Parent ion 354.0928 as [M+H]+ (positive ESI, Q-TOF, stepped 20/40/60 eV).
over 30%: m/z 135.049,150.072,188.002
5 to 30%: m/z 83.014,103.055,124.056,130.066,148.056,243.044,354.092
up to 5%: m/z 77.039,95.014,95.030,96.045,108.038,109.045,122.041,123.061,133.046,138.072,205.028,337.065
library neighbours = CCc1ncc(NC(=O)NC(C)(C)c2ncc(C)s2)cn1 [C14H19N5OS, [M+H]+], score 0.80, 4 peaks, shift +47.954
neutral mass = 353.0846
formula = C15H16FN3O4S
fragments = 188.002 C6H6NO4S+; 150.072 C9H9FN+; 124.056 C7H7FN+
smiles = CNS(=O)(=O)c1cc(C(=O)N2CC(Nc3ccc(F)cc3)C2)co1
name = 4-{3-[(4-fluorophenyl)amino]azetidine-1-carbonyl}-N-methylfuran-2-sulfonamide
